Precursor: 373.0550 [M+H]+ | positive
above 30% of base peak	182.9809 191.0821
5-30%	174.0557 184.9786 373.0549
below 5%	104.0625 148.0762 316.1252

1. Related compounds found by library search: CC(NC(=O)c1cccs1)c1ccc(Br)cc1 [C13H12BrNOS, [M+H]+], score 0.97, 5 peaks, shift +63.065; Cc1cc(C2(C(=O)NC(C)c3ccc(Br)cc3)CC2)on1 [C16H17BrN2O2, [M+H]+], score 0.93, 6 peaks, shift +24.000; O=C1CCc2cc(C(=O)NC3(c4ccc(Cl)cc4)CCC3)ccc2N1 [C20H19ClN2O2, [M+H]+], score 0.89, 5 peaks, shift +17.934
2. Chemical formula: C18H17BrN2O2
3. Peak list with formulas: 191.0821 C10H11N2O2+, 182.9809 C8H8Br+, 174.0557 C10H8NO2+, 148.0762 C9H10NO+
4. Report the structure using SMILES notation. CC(NC(=O)c1ccc2c(c1)CCC(=O)N2)c1ccc(Br)cc1
5. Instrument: Bruker timsTOF Pro 2
6. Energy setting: 20 eV
7. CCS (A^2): 187.9
